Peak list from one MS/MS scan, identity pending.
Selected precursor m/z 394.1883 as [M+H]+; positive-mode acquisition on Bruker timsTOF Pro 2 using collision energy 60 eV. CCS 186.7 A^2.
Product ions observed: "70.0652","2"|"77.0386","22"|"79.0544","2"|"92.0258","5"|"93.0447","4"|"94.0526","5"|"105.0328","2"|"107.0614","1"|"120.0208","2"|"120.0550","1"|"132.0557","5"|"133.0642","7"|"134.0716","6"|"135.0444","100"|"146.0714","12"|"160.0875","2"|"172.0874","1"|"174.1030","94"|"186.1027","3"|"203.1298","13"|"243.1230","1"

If [M+H]+ is correct, the neutral compound is 394.1883 - 1.0073 = 393.1810 Da.
Even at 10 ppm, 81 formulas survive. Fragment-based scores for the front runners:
C18H24FN5O4 -0.5 ppm, 100%
C19H28N3O4P -1.8 ppm, 100%
C20H28ClN3O3 -2.3 ppm, 100%
C21H23N5O3 +2.4 ppm, 100%
Tie-break: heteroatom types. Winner C21H23N5O3 (+2.4 ppm, RDBE 13); runner-up C18H24FN5O4 needs more element kinds.
Taking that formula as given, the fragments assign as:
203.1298 C11H15N4+, loss of C10H9NO3
174.1030 C10H12N3+, loss of C11H12N2O3
146.0714 C8H8N3+, loss of C13H16N2O3
135.0444 C8H7O2+, loss of C13H17N5O; methylenedioxybenzyl or methoxybenzoyl
77.0386 C6H5+, loss of C15H19N5O3; phenyl
Substructure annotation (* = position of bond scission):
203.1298 *N1CCCC(c2nnc3ccccn23)C1
135.0444 *C(=O)c1ccccc1OC
77.0386 *c1ccccc1*
Result: 2-methoxy-N-[2-oxo-2-(3-{[1,2,4]triazolo[4,3-a]pyridin-3-yl}piperidin-1-yl)ethyl]benzamide | C21H23N5O3 | COc1ccccc1C(=O)NCC(=O)N1CCCC(c2nnc3ccccn23)C1
